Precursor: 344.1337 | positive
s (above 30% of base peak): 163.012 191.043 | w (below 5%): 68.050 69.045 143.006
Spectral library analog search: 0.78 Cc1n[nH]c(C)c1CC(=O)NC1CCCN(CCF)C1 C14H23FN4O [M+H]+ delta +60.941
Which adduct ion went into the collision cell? [M+H]+
Formulas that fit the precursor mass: C11H17F4N5O3 (-1.0 ppm), C14H16F3N5O2 (+2.4 ppm), C13H20F3NO6 (+6.3 ppm), C13H18FN5O5 (-8.1 ppm), C17H13N9 (-8.6 ppm); 59 CHNOPSFCl formulas within 10 ppm
Molecular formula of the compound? C14H16F3N5O2
Peak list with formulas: 191.043 C7H6F3N2O+; 163.012 C5H2F3N2O+; 69.045 C3H5N2+
Note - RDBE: 8
What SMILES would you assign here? CCn1cc(C(=O)NC2CC(O)C2n2cccn2)c(C(F)(F)F)n1
Which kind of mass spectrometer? Bruker timsTOF Pro 2
Which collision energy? 40 eV
CCS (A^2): 171.2
